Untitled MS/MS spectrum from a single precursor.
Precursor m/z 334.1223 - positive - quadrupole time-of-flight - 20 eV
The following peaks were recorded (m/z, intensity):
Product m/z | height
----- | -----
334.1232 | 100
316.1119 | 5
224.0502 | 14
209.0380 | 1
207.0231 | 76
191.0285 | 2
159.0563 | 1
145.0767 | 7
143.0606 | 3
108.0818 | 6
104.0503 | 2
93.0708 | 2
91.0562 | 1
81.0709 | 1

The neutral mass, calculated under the [M+H]+ assumption, is 334.1223 - 1.0073 = 333.1150 Da.
Formula: C16H19N3O3S, +0.9 ppm, RDBE 9 (one of 65 candidates at 10 ppm).
Observed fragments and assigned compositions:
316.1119 C16H18N3O2S+, loss of water (H2O)
224.0502 C9H10N3O2S+, loss of C7H10O
207.0231 C9H7N2O2S+, loss of C7H13NO
145.0767 C9H9N2+, loss of C7H11NO3S
143.0606 C9H7N2+, loss of C7H13NO3S
108.0818 C7H10N+, loss of C9H10N2O3S
Cleaved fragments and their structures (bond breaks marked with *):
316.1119 *C1CC(NS(=O)(=O)c2cnn(-c3ccccc3)c2)C12CCC2
224.0502 *NS(=O)(=O)c1cnn(-c2ccccc2)c1
207.0231 *S(=O)(=O)c1cnn(-c2ccccc2)c1
145.0767 *c1cnn(-c2ccccc2)c1
Our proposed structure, O=S(=O)(NC1CC(O)C12CCC2)c1cnn(-c2ccccc2)c1, matches the formula C16H19N3O3S.
Spatial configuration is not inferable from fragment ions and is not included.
